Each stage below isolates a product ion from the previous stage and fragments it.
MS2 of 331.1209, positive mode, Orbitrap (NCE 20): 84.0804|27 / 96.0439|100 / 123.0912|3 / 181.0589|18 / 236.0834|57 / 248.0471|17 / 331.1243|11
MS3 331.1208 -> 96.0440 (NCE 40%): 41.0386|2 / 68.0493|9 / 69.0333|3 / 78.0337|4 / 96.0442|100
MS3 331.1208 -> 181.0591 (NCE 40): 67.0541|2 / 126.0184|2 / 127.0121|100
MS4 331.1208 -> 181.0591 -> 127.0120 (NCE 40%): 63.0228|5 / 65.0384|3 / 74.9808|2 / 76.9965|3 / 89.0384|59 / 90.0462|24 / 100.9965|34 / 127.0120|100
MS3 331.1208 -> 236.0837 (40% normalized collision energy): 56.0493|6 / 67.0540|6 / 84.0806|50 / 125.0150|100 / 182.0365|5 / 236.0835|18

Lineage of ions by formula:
C18H20ClN2O2+ -(C13H14ClNO)-> C5H6NO+
C18H20ClN2O2+ -(C5H5NO)-> C13H15ClNO+
adduct	[M+H]+
formula	C18H19ClN2O2
smiles	O=C(Cc1ccc(Cl)cc1)N1CCC(Oc2ccncc2)CC1
